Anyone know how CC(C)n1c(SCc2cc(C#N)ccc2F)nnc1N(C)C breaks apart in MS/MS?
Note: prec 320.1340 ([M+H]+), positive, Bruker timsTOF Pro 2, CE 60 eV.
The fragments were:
71.061:41 73.994:5 84.986:4 102.013:4 107.030:34 108.028:7 115.020:85 128.028:3 129.023:100 134.041:63 143.039:8 144.047:29
